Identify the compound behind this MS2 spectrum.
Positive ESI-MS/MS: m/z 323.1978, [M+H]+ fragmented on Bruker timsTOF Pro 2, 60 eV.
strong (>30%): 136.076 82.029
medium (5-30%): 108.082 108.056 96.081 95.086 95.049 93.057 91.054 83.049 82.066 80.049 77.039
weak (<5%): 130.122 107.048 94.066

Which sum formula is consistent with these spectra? C17H26N2O4
Best-matching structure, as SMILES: o1nc(C)cc1C1(C(=O)N2CC(C)C(C)(CO)C2)CCOCC1
